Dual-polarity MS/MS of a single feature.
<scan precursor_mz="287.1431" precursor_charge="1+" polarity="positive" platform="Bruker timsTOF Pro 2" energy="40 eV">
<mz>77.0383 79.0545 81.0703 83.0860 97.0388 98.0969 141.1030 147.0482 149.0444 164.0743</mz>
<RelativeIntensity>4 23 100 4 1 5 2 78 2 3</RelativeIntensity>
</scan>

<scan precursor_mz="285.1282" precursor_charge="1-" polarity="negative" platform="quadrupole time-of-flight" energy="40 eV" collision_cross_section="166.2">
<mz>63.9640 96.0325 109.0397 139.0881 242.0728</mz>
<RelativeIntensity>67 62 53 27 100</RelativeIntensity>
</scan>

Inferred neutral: 286.1358 from 287.1431 as [M+H]+, 286.1355 from 285.1282 as [M-H]-
FORMULA	C13H22N2O3S
FRAGMENTS	from the [M+H]+ precursor, 147.0482 C6H11O2S+; 98.0969 C6H12N+; 83.0860 C6H11+; 81.0703 C6H9+; 79.0545 C6H7+
SMILES	O=S1(=O)CCC(CNC(=O)NC(C#C)C(C)C)CC1
